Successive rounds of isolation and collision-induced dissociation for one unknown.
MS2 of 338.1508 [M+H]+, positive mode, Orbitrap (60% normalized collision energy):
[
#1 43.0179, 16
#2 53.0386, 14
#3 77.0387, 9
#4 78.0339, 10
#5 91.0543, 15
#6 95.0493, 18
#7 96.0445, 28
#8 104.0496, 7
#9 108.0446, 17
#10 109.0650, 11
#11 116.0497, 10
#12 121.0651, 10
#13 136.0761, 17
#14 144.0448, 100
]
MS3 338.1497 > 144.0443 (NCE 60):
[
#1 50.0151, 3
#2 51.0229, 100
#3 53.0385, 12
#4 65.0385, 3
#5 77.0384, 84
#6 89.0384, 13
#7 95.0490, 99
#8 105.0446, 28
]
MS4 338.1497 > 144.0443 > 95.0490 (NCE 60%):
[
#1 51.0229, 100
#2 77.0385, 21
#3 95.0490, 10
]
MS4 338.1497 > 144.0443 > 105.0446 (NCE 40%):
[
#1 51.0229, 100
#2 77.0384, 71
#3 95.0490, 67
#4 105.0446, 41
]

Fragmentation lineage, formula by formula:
C19H20N3O3+ -(C10H14N2O2)-> C9H6NO+
{"formula": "C19H19N3O3", "smiles": "CCC(=NNC(=O)c1c(-c2ccccc2)noc1C)c1ccc(C)o1"}
